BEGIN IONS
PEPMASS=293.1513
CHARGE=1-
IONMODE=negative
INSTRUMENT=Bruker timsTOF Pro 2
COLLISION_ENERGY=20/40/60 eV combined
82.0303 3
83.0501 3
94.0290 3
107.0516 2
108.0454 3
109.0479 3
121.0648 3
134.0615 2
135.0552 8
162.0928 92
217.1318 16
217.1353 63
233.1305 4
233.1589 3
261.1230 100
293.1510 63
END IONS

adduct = [M-H]-
formula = C15H22N2O4
smiles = CCc1noc(C)c1C(=O)NC1(C(=O)OC)CCCCC1
